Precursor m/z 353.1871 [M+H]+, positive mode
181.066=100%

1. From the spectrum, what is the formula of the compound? C21H24N2O3
2. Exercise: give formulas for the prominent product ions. 181.066 C13H9O+
3. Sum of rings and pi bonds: 11
4. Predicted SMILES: CC(NC(=O)C1c2ccccc2Oc2ccccc21)C(=O)NC(C)(C)C
5. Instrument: Bruker timsTOF Pro 2
6. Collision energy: 40 eV
